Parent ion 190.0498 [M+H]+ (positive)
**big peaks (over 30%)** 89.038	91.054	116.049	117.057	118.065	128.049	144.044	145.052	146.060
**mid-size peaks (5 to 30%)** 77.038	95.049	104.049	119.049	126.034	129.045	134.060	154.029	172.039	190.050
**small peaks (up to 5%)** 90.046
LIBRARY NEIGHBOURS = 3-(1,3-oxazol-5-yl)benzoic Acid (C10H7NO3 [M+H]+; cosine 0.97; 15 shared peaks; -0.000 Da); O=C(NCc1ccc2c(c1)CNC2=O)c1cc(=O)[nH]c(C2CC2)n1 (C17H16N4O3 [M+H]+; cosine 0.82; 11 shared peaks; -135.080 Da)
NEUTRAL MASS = 189.0426
CANDIDATE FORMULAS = C10H7NO3 (-0.4 ppm), C8H9F2NS (+0.8 ppm), C5H8ClN5O (+4.2 ppm)
FORMULA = C10H7NO3
FRAGMENTS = 146.060 C9H8NO+; 118.065 C8H8N+; 117.057 C8H7N+
CLASS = Quinolines and derivatives / Quinoline carboxylic acids
SMILES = O=C(O)c1ccc(O)c2ncccc12
INSTRUMENT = Orbitrap ID-X
COLLISION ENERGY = 60% (normalized)
